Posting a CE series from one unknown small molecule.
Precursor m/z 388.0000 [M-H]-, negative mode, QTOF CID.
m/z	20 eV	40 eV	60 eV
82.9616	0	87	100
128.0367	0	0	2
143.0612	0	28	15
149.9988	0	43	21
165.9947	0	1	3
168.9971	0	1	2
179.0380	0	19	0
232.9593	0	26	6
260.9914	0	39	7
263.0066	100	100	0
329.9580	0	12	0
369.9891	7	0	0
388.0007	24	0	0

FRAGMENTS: 329.9580 C11H6ClFN3O2S2-; 263.0066 C9H9ClFN2O2S-; 260.9914 C9H7ClFN2O2S-; 232.9593 C7H3ClFN2O2S-
FORMULA: C14H13ClFN3O3S2
SMILES: O=C(Cc1cscn1)Nc1cc(S(=O)(=O)NC2CC2)c(Cl)cc1F
